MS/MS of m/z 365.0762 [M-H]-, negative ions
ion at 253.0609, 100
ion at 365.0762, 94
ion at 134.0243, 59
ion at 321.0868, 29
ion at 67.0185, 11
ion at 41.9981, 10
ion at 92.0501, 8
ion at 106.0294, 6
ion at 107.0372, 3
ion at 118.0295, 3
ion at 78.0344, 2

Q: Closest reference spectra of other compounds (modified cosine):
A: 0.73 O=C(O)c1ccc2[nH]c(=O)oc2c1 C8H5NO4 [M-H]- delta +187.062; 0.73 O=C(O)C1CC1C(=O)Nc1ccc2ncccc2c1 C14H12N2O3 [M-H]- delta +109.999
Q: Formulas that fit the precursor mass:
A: C10H22O12S (+0.8 ppm), C12H23Cl2F2N2O2P (-2.0 ppm), C14H18Cl2F2N4O (+2.5 ppm), C22H16ClFO2 (+3.3 ppm), C19H14N2O6 (-4.7 ppm); 77 CHNOPSFCl formulas within 5 ppm
Q: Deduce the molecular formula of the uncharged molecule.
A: C19H14N2O6
Q: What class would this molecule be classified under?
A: Benzenoids > Benzene and substituted derivatives > Anilides
Q: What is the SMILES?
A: O=C(Nc1ccc(O)c(C(=O)O)c1)c1cccc(NC(=O)c2ccco2)c1
Q: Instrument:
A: Orbitrap ID-X
Q: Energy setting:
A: NCE 20/30/60 merged
